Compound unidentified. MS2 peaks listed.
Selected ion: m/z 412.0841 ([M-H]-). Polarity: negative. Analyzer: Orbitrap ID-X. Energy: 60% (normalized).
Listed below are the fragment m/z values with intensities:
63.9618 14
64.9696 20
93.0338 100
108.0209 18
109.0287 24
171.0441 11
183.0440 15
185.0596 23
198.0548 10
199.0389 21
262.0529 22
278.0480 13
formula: C21H19NO6S
groups: carboxylic acid, methoxy, sulfonamide, benzene ring
smiles: COc1ccccc1Oc1ccc(S(=O)(=O)NCc2ccc(C(=O)O)cc2)cc1
